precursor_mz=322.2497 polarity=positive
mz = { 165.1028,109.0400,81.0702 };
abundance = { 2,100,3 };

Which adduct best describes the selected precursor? [M+H]+
Monoisotopic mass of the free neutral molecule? 321.2416
Empirical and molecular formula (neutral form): C18H31N3O2
Annotated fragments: 109.0400 C5H5N2O+; 81.0702 C6H9+
Structure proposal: CCC(C)n1nc(C(=O)NCC2CCCOC2C(C)C)cc1C
MS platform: Bruker timsTOF Pro 2
Energy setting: 60 eV
CCS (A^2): 184.2
